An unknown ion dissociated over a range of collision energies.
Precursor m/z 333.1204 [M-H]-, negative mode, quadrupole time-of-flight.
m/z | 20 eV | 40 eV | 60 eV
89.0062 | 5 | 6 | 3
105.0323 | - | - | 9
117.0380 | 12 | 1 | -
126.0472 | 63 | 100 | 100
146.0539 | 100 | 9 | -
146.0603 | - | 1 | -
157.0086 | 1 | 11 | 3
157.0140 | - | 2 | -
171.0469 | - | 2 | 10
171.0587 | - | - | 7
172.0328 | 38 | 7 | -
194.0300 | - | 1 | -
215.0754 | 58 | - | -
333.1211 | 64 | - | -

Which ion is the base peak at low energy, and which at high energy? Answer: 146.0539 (C5H6F2N3-) and 126.0472 (C5H5FN3-), respectively.
fragments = 215.0754 C8H9F2N4O-, 172.0328 C6H4F2N3O-, 171.0469 C8H11O2S-, 146.0539 C5H6F2N3-, 126.0472 C5H5FN3-, 117.0380 C5H9OS-
formula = C13H20F2N4O2S
smiles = Cn1cc(NC(=O)NCCOC2CCSCC2)c(C(F)F)n1
